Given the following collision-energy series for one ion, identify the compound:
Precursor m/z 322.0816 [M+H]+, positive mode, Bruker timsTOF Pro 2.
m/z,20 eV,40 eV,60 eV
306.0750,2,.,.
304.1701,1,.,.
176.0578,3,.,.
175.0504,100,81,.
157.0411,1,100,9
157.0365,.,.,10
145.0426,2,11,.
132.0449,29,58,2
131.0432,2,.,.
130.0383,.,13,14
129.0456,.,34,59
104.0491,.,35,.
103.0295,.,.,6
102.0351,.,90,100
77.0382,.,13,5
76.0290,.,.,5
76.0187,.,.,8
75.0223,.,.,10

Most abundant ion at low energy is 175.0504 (C9H7N2O2+); at high energy it is 102.0351 (C7H4N+).
1. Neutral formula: C17H11N3O4
2. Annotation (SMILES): N#Cc1ccc(OCC(=O)Nc2cccc3c2C(=O)NC3=O)cc1
